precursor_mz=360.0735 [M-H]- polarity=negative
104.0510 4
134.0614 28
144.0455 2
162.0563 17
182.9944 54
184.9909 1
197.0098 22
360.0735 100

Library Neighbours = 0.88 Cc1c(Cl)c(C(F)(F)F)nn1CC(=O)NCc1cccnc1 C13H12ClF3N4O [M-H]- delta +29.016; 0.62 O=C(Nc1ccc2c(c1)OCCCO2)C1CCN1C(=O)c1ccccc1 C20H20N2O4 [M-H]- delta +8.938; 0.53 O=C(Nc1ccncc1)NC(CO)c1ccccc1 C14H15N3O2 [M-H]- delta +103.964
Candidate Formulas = C15H15ClF3N3O2 (+0.8 ppm), C13H12ClN9O2 (+1.5 ppm), C14H19NO8S (-6.5 ppm), C16H8FN9O (-7.8 ppm); 112 CHNOPSFCl formulas within 10 ppm
Formula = C15H15ClF3N3O2
Precursor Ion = C15H14ClF3N3O2-
Smiles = Cc1c(Cl)c(C(F)(F)F)nn1CC(=O)NCc1ccccc1CO
Instrument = Bruker timsTOF Pro 2
Collision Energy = 20/40/60 eV combined
Ccs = 176.9
